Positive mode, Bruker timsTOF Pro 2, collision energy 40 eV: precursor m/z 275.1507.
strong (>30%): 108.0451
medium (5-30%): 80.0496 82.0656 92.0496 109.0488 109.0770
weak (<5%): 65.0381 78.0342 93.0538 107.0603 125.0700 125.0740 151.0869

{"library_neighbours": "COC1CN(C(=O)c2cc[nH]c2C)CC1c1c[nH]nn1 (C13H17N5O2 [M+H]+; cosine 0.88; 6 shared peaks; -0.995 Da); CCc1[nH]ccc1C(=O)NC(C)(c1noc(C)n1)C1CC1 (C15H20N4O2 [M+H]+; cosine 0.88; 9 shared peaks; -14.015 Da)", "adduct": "[M+H]+", "candidate_formulas": "C14H18N4O2 (+1.6 ppm), C9H19ClN8 (+4.8 ppm), C13H23ClN2O2 (-5.0 ppm), C13H22O6 (+6.5 ppm); 12 CHNOPSFCl formulas within 10 ppm", "formula": "C14H18N4O2", "fragments": "151.0869 C8H11N2O+, 109.0770 C6H9N2+, 108.0451 C6H6NO+, 92.0496 C6H6N+, 82.0656 C5H8N+, 80.0496 C5H6N+", "smiles": "Cc1nc(C(C)(NC(=O)c2c[nH]cc2C)C2CC2)no1"}
